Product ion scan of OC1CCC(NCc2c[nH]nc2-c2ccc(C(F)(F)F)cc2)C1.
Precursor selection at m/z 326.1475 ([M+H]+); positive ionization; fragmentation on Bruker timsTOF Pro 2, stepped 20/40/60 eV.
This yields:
```
84.081: 10.0
102.092: 64.4
158.041: 7.3
178.047: 15.0
198.053: 28.3
208.037: 12.3
225.064: 100.0
326.148: 18.4
```
